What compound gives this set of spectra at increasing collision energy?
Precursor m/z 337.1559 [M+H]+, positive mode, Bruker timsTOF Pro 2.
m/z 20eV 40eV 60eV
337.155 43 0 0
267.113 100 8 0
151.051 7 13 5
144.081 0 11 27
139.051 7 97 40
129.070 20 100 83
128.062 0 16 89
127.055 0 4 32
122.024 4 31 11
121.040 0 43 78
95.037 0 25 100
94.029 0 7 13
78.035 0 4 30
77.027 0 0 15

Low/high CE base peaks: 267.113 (C16H15N2O2+) / 95.037 (C5H5NO+).
fragments: 267.113 C16H15N2O2+; 151.051 C7H7N2O2+; 144.081 C10H10N+; 139.051 C6H7N2O2+; 129.070 C10H9+; 128.062 C10H8+; 127.055 C10H7+; 122.024 C6H4NO2+
formula: C20H20N2O3
smiles: O=C(NC1C2Cc3ccccc3C21)c1ccnc(OC2CCOC2)c1
name: N-{1H,1aH,6H,6aH-cyclopropa[a]inden-1-yl}-2-(oxolan-3-yloxy)pyridine-4-carboxamide
